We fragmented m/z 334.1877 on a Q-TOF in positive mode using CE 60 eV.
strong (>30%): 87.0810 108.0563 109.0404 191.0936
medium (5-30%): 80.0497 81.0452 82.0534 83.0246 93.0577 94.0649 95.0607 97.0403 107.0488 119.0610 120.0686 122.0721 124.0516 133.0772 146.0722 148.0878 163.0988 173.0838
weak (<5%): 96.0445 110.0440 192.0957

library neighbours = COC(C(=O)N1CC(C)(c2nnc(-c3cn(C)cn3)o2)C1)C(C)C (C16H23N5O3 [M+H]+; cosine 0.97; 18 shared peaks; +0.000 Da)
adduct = [M+H]+
candidate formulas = C16H23N5O3 (+1.0 ppm), C13H27ClF3N3O (+2.8 ppm), C10H24N9O2P (+4.1 ppm), C15H28ClN3O3 (-4.5 ppm), C11H21F2N9O (-9.9 ppm); 22 CHNOPSFCl formulas within 10 ppm
formula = C16H23N5O3
fragments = 191.0936 C9H11N4O+, 163.0988 C8H11N4+, 109.0404 C5H5N2O+, 108.0563 C5H6N3+, 87.0810 C5H11O+
smiles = CCC(C)(OC)C(=O)N1CC(C)(c2nnc(-c3cn(C)cn3)o2)C1
name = 2-methoxy-2-methyl-1-{3-methyl-3-[5-(1-methyl-1H-imidazol-4-yl)-1,3,4-oxadiazol-2-yl]azetidin-1-yl}butan-1-one
